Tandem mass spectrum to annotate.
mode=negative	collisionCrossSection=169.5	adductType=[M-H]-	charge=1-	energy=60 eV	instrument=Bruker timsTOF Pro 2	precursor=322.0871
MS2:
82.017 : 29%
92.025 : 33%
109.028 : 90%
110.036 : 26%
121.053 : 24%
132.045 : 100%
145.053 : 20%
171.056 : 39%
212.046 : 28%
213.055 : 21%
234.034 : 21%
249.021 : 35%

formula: C14H17N3O4S
groups: methoxy, aniline nitrogen, sulfonamide, benzene ring
name: N-(6-ethoxypyrazin-2-yl)-2-methoxy-5-methylbenzene-1-sulfonamide
smiles: CCOc1cncc(NS(=O)(=O)c2cc(C)ccc2OC)n1
